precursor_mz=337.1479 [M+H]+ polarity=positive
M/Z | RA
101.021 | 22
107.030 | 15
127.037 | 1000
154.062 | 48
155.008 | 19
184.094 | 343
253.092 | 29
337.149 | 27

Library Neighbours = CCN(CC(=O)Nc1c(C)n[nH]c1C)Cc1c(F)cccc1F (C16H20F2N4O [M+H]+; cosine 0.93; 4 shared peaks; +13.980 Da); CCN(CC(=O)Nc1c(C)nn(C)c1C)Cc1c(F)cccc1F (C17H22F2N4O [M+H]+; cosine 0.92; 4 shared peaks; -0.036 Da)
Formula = C16H18F2N4O2
Groups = urea, benzene ring, aryl fluoride
Smiles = C(CNC(=O)N(Cc1c(F)cccc1F)C1CC1)c1nc(C)no1
Instrument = Bruker timsTOF Pro 2
Collision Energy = stepped 20/40/60 eV
Ccs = 171.1
